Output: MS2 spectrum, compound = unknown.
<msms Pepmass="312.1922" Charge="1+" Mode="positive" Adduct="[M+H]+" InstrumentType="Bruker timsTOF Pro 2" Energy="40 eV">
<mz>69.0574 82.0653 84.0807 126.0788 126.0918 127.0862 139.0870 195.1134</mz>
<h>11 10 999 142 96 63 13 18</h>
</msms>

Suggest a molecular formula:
C15H25N3O4
What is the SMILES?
COCCN1CCN(C(=O)C2(C)CCN(C(C)=O)C2)CC1=O
